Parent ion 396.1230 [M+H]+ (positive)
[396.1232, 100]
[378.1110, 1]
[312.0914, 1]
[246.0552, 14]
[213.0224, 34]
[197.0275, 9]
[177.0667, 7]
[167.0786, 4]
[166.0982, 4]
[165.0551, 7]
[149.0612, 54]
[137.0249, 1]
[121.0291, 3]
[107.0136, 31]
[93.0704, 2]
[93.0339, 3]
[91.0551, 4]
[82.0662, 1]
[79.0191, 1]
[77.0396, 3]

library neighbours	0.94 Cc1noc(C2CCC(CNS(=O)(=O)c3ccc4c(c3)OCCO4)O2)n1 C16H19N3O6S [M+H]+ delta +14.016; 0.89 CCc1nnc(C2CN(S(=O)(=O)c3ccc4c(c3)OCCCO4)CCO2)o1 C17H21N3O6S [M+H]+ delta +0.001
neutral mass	395.1151
formula	C17H21N3O6S
fragments	213.0224 C9H9O4S+; 197.0275 C9H9O3S+; 166.0982 C8H12N3O+; 149.0612 C9H9O2+; 107.0136 C6H3O2+; 93.0339 C6H5O+; 91.0551 C7H7+; 77.0396 C6H5+
diagnostic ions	77.0396 = phenyl
smiles	Cc1noc(C2CCC(CNS(=O)(=O)c3ccc4c(c3)OCCCO4)O2)n1
instrument	Bruker timsTOF Pro 2
collision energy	stepped 20/40/60 eV
ccs	187.3
